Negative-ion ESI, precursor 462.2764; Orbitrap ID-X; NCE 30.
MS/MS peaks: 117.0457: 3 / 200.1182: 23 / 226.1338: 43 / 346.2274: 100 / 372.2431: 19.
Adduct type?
[M-H]-
Elemental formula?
C28H37N3O3
Can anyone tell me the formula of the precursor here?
C28H36N3O3-
Exercise: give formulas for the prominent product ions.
372.2431 C25H30N3-, 346.2274 C23H28N3-, 226.1338 C14H16N3-
Which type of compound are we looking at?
Benzimidazoles
Which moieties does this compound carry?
carboxylic acid, tertiary amine, benzene ring, piperidine, imidazole
Annotated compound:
Bilastine
Top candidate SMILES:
CCOCCn1c(C2CCN(CCc3ccc(C(C)(C)C(=O)O)cc3)CC2)nc2ccccc21
